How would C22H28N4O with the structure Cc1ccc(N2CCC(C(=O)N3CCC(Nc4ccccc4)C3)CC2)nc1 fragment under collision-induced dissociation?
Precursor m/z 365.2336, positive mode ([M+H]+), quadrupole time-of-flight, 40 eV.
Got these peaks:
109.0771 7 C6H9N2+
121.0769 74 C7H9N2+
135.0920 4 C8H11N2+
147.0925 12 C9H11N2+
159.0924 3 C10H11N2+
163.1243 2 C10H15N2+
173.1080 16 C11H13N2+
175.0879 2 C10H11N2O+
175.1239 57 C11H15N2+
185.1079 12 C12H13N2+
203.1188 100 C12H15N2O+
365.2338 3 C22H29N4O+
CCS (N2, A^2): 192.0
